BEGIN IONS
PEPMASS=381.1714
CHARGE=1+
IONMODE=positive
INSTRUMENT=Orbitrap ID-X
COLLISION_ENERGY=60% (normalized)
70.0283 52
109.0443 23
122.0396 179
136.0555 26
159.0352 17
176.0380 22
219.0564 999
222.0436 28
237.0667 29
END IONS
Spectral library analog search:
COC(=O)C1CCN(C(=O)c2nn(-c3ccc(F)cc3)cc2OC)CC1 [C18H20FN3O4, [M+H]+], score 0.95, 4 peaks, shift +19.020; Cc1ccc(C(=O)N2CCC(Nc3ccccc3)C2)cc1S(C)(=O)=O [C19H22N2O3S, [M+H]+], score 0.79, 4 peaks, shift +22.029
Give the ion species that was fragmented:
[M+H]+
Formula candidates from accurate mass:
C21H21FN4O2 (-1.9 ppm), C15H29ClN4O3S (-2.0 ppm), C22H25N2O2P (-3.3 ppm), C14H21FN10S (-3.7 ppm), C18H22F2N4O3 (-4.9 ppm); 47 CHNOPSFCl formulas within 5 ppm
Candidate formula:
C21H21FN4O2
Which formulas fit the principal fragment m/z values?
219.0564 C11H8FN2O2+; 70.0283 C3H4NO+
Connectivity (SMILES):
COc1cn(-c2ccc(F)cc2)nc1C(=O)N1CCN(c2ccccc2)CC1
